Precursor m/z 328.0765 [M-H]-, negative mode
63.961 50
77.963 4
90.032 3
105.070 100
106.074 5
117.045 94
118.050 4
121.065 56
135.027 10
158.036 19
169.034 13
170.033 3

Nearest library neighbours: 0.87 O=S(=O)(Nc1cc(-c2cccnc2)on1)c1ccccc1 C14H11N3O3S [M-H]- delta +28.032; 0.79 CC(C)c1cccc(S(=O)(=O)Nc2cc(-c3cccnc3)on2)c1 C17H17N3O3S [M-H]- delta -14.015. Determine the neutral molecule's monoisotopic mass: 329.0834. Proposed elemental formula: C16H15N3O3S. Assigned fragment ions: 169.034 C8H9O2S-, 158.036 C8H4N3O-, 117.045 C7H5N2-, 105.070 C8H9-, 63.961 O2S-. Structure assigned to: 2,5-dimethyl-N-[5-(pyridin-3-yl)-1,2-oxazol-3-yl]benzene-1-sulfonamide. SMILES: Cc1ccc(C)c(S(=O)(=O)Nc2cc(-c3cccnc3)on2)c1. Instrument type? Bruker timsTOF Pro 2. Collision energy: 60 eV. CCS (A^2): 187.4.
